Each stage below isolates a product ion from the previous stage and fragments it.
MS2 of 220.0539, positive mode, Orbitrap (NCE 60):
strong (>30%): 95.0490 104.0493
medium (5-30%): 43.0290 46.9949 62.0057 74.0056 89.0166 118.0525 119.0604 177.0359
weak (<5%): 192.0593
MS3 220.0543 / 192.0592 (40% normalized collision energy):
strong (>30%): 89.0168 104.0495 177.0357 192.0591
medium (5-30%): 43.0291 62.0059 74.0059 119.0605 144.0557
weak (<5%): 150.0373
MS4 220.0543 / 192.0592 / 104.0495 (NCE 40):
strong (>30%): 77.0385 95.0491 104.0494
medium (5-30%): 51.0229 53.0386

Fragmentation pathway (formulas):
C10H10N3OS+, minus CO gives C9H10N3S+
Ionized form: [M+H]+
Q: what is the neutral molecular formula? C10H9N3OS
Compound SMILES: CSc1nc(=O)c(-c2ccccc2)n[nH]1
